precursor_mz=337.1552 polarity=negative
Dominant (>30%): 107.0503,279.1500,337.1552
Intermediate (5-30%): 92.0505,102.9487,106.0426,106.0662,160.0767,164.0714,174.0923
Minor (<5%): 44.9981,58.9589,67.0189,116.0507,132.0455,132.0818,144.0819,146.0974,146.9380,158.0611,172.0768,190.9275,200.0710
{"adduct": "[M-H]-", "formula": "C20H22N2O3", "fragments": "279.1500 C18H19N2O-; 160.0767 C10H10NO-; 107.0503 C7H7O-", "smiles": "Cc1ccccc1OCC(=O)NCC1CC(=O)N(c2ccccc2)C1", "instrument": "Orbitrap ID-X, MSn scans merged into one pseudo-MS2", "collision_energy": "NCE 20/30/40/60 merged"}
